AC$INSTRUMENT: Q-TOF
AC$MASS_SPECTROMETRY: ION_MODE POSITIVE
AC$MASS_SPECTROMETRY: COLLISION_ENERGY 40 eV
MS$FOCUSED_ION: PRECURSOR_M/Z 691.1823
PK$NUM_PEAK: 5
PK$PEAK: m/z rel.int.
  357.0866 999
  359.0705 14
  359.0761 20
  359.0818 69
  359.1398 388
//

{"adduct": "[2M+Na]+", "neutral_mass": "334.0963", "formula": "C14H17F3N2O2S"}
